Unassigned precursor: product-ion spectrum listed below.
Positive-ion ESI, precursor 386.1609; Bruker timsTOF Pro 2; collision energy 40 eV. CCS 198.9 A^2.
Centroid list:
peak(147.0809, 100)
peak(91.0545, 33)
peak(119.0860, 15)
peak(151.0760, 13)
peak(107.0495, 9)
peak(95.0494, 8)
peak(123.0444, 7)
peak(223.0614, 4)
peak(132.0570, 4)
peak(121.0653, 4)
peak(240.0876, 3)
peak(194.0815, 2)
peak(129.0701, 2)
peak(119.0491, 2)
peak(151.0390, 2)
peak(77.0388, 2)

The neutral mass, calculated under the [M+H]+ assumption, is 386.1609 - 1.0073 = 385.1536 Da.
10 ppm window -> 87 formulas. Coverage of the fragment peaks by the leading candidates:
C18H24FNO7 -0.1 ppm, 100%
C14H23N7O4S +1.0 ppm, 100%
C21H23NO6 +2.8 ppm, 100%
Fragment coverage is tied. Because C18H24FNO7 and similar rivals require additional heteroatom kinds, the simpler C21H23NO6 is chosen (+2.8 ppm; RDBE 11).
Breaking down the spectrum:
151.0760 C9H11O2+, loss of C12H13NO4
147.0809 C10H11O+, loss of C11H13NO5
119.0860 C9H11+, loss of C12H13NO6
107.0495 C7H7O+, loss of C14H17NO5
91.0545 C7H7+, loss of C14H17NO6; benzyl/tropylium
Possible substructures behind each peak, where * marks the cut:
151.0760 *COc1ccc(*)cc1OCC
147.0809 *C1CCCOc2ccccc21
107.0495 *COc1ccccc1*
Compound: CCOc1cc(C(=O)NC2CCCOc3ccccc32)ccc1OCC(=O)O; Formula: C21H23NO6
